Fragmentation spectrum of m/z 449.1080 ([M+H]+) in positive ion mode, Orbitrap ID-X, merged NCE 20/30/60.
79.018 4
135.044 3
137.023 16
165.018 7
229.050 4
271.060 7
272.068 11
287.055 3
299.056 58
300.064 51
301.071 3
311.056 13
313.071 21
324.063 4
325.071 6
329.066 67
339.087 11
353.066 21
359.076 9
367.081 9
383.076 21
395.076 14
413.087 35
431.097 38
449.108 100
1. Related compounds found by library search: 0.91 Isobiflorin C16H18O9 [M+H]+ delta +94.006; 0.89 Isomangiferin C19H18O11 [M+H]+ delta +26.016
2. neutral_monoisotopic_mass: 448.1006
3. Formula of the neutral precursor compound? C21H20O11
4. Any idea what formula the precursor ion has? C21H21O11+
5. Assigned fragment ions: 329.066 C17H13O7+; 300.064 C16H12O6+; 299.056 C16H11O6+
6. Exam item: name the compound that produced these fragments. Orientin
7. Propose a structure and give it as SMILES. O=c1cc(-c2ccc(O)c(O)c2)oc2c(C3OC(CO)C(O)C(O)C3O)c(O)cc(O)c12
8. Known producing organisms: Passiflora incarnata, Vitex polygama, Trollius chinensis and others
